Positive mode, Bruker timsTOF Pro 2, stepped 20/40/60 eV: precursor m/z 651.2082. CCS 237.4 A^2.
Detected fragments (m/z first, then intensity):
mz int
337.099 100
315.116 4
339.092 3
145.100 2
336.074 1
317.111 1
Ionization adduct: [2M+Na]+
Neutral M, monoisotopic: 314.1089
Best-fit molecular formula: C17H18N2O2S
Functional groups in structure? amide; benzene ring; thiophene
Annotated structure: Cc1ccccc1C(NC(=O)c1cc(C(N)=O)cs1)C1CC1
